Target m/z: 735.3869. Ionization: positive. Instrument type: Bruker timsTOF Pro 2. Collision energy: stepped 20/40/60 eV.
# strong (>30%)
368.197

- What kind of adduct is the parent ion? [2M+H]+
- Give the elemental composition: C21H25N3O3
- Peak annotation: 368.197 C21H26N3O3+
